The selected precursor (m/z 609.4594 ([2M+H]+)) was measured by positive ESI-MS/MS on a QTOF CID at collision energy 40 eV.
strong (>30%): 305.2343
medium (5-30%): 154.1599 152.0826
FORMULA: C17H28N4O
FRAGMENTS: 305.2343 C17H29N4O+, 154.1599 C10H20N+, 152.0826 C7H10N3O+
SMILES: Cc1nn(C)c(C)c1NC(=O)N1CCCC1C1CCCCC1
NAME: 2-cyclohexyl-N-(1,3,5-trimethyl-1H-pyrazol-4-yl)pyrrolidine-1-carboxamide
